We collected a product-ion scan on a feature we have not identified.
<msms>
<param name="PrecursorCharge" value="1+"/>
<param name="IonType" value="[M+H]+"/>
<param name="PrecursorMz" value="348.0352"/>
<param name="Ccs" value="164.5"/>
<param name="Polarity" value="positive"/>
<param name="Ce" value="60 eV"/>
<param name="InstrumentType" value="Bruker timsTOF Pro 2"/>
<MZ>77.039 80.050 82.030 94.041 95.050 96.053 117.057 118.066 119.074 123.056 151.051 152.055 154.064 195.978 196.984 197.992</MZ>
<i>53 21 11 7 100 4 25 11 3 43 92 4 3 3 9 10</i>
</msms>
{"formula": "C15H14BrN3O2", "smiles": "Cc1n[nH]c(=O)c(C(=O)N2CCc3ccc(Br)cc32)c1C", "name": "4-(6-bromo-2,3-dihydro-1H-indole-1-carbonyl)-5,6-dimethyl-2,3-dihydropyridazin-3-one"}
